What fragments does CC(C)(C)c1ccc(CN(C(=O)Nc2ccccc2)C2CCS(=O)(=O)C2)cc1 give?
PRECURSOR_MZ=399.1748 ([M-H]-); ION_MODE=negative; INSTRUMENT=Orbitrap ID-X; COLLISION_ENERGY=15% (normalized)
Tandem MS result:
92.0499, 66% = C6H6N-; 160.1123, 4% = C11H14N-; 188.1071, 12% = C12H14NO-; 281.1649, 100% = C18H21N2O-; 399.1744, 3% = C22H27N2O3S-
